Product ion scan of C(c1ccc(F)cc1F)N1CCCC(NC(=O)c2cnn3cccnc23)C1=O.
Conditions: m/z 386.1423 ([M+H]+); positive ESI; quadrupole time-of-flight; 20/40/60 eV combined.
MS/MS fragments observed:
large (30-100%): 146.0359 / 386.1428
medium (5-30%): 368.1322 / 127.0363 / 118.0407
CCS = 187.3
